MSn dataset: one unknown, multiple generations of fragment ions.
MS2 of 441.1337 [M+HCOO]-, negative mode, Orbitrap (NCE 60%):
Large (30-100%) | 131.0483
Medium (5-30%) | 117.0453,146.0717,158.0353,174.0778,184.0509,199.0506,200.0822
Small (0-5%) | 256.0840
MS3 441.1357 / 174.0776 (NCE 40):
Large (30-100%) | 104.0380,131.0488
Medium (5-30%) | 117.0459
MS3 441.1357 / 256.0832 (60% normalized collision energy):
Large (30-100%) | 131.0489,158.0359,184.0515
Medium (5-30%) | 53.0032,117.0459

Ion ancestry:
C20H21N6O4S-, minus C8H11NO2S gives C12H10N5O2-
1. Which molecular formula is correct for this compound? C19H20N6O2S
2. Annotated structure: Cn1nnnc1-c1cccc(NC(=O)CCC(=O)N2CCc3sccc3C2)c1
